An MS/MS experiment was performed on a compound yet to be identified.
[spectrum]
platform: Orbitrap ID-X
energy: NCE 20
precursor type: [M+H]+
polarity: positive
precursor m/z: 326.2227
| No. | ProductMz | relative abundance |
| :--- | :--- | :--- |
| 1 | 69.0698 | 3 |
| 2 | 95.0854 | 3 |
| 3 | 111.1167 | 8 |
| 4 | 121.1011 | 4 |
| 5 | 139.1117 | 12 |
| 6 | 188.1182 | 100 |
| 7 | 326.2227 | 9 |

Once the [M+H]+ adduct is accounted for, M = 326.2227 - 1.0073 = 325.2154 Da.
5 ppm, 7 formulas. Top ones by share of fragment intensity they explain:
C20H27N3O 0.0 ppm, 100%
C10H25F2N9O +1.3 ppm, 97%
C17H28FN3O2 -3.5 ppm, 23%
C13H24FN9 +4.8 ppm, 91%
Scoring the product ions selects C20H27N3O (mass error 0.0 ppm, RDBE 9).
Breaking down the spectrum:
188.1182 C11H14N3+, loss of C9H14O
139.1117 C9H15O+, loss of C11H13N3
121.1011 C9H13+, loss of C11H15N3O
111.1167 C8H15+, loss of C12H13N3O
95.0854 C7H11+, loss of C13H17N3O
Each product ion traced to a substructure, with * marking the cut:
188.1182 *N1CCC(C#N)(c2ccccn2)CC1
139.1117 *C(=O)CC1CCCCC1C
111.1167 *CC1CCCCC1C
95.0854 *C1CCCCC1C
Structure: CC1CCCCC1CC(=O)N1CCC(C#N)(c2ccccn2)CC1 (C20H27N3O).
